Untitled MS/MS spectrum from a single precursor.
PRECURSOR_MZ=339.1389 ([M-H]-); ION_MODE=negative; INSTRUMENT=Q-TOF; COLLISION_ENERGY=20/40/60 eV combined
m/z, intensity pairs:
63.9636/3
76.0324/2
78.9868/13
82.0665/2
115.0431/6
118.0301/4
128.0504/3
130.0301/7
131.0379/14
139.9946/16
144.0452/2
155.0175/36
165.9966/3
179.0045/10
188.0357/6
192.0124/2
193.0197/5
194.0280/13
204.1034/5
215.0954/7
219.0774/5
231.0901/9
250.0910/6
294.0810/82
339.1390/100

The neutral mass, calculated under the [M-H]- assumption, is 339.1389 + 1.0073 = 340.1462 Da.
59 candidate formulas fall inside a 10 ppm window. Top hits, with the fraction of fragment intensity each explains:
C15H22FN4O2P -0.8 ppm, 91%
C16H24N2O4S +1.5 ppm, 100%
C11H25ClN6O2S +4.0 ppm, 82%
C10H25N6O3PS +4.5 ppm, 85%
C9H21FN8O3S +6.0 ppm, 87%
Checked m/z 63.9636 again - fits O2S- under C16H24N2O4S, nothing fits under C15H22FN4O2P.
Preferred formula C16H24N2O4S -- +1.5 ppm, RDBE 6, strongest fragment support.
Key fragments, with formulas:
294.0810 C14H16NO4S-, loss of dimethylamine or ethylamine (C2H7N)
215.0954 C13H13NO2-, loss of C3H10NO2S
194.0280 C9H8NO2S-, loss of C7H15NO2
179.0045 C8H5NO2S-, loss of C8H18NO2
155.0175 C7H7O2S-, loss of C9H16N2O2
139.9946 C6H4O2S-, loss of C10H19N2O2
78.9868 CH3O2S-, loss of C15H20N2O2
Compound: c1cc(S(C)(=O)=O)ccc1C(=O)NC(CC(C)C)C(=O)N(C)C; Formula: C16H24N2O4S
